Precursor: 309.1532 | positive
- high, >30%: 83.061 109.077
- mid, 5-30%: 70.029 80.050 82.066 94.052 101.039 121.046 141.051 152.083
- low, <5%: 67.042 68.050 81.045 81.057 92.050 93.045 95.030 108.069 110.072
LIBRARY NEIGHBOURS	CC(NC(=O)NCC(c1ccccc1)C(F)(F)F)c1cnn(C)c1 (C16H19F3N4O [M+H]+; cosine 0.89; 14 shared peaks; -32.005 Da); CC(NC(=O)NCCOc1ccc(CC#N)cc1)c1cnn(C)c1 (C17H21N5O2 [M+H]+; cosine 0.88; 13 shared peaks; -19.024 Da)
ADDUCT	[M+H]+
CANDIDATE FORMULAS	C10H16N10O2 (+0.5 ppm), C15H18F2N4O (+3.4 ppm), C14H26ClFN2S (-9.7 ppm); 28 CHNOPSFCl formulas within 10 ppm
FORMULA	C15H18F2N4O
PRECURSOR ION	C15H19F2N4O+
RDBE	8
SMILES	CC(NC(=O)NCCc1ccc(F)cc1F)c1cnn(C)c1
NAME	1-[2-(2,4-difluorophenyl)ethyl]-3-[1-(1-methyl-1H-pyrazol-4-yl)ethyl]urea
INSTRUMENT	Bruker timsTOF Pro 2
COLLISION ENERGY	60 eV
CCS	163.7
